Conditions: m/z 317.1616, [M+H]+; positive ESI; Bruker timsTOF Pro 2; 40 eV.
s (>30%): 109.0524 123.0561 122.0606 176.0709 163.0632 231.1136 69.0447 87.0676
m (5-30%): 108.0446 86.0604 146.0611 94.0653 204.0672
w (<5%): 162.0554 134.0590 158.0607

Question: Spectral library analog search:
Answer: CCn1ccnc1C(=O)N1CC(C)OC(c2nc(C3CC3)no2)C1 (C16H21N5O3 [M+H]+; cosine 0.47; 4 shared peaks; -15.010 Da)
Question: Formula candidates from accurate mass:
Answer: C16H20N4O3 (+2.5 ppm), C13H24ClF3N2O (+4.4 ppm), C11H26FN2O5P (-6.4 ppm), C9H17FN10O2 (+7.4 ppm), C13H24N4O3S (-8.2 ppm); 36 CHNOPSFCl formulas within 10 ppm
Question: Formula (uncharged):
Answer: C16H20N4O3
Question: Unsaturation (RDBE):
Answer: 9
Question: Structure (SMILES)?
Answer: CN(C)C(=O)COc1ccc(NC(=O)CCn2cccn2)cc1
